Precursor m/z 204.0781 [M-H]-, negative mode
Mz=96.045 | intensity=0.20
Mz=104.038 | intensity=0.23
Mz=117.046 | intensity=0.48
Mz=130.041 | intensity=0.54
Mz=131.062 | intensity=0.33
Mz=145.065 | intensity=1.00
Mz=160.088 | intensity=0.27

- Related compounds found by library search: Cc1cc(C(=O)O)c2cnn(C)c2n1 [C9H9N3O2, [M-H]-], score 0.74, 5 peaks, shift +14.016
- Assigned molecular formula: C10H11N3O2
- Precursor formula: C10H10N3O2-
- Ring/double-bond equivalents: 7
- Canonical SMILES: Cc1cc(C(=O)O)c2c(C)nn(C)c2n1
- Give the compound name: 1,3,6-trimethyl-1H-pyrazolo[3,4-b]pyridine-4-carboxylic acid
- Which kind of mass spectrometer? Orbitrap ID-X
- Which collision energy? NCE 60
